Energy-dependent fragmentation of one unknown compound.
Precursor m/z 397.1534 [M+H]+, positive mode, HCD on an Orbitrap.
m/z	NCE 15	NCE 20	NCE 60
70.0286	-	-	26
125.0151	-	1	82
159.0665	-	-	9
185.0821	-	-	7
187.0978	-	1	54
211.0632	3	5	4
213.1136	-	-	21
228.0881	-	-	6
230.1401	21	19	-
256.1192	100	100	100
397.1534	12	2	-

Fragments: 256.1192 C13H14N5O+, 230.1401 C12H16N5+, 213.1136 C12H13N4+, 187.0978 C10H11N4+, 125.0151 C7H6Cl+, 70.0286 C3H4NO+
Formula: C20H21ClN6O
Smiles: O=C(NCCn1nc(-c2cnccn2)cc1C1CC1)NCc1ccc(Cl)cc1
